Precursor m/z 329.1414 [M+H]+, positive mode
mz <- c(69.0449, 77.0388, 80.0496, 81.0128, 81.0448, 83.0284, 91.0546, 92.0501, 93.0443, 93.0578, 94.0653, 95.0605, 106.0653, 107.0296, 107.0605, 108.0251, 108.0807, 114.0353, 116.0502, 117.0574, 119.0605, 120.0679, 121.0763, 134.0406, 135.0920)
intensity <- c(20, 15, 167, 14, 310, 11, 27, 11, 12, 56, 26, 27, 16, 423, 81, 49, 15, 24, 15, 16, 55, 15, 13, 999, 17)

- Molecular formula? C17H17FN4O2
- Precursor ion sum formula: C17H18FN4O2+
- Assign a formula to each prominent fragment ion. 134.0406 C8H5FN+, 107.0296 C7H4F+, 81.0448 C4H5N2+
- Please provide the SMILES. N#Cc1ccc(CNC(=O)C2CCCOC2c2cn[nH]c2)cc1F
- Instrument: Bruker timsTOF Pro 2
- Which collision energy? 60 eV
- Collision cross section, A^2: 171.4
